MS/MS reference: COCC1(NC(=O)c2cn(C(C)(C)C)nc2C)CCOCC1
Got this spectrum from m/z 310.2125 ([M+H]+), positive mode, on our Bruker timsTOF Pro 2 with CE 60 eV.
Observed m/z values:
large, over 30%	109.040 [C5H5N2O+]
medium, 5 to 30%	68.014	83.061 [C4H7N2+]
small, up to 5%	67.055 [C5H7+]	77.039 [C6H5+]	85.040	97.065 [C6H9O+]	126.066 [C5H8N3O+]
CCS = 185.0
